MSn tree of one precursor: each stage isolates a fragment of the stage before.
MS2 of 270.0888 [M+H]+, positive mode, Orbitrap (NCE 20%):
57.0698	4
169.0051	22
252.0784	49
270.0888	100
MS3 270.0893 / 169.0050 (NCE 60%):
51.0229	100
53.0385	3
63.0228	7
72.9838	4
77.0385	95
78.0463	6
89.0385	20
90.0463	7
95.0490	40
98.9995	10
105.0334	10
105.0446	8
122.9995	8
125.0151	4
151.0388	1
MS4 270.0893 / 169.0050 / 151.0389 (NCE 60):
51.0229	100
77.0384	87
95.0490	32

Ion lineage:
C13H17ClNO3+, minus C5H11NO gives C8H6ClO2+
Which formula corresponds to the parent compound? C13H16ClNO3
Structure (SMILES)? CC(C)(C)C(=O)NCc1ccc(Cl)c(C(=O)O)c1
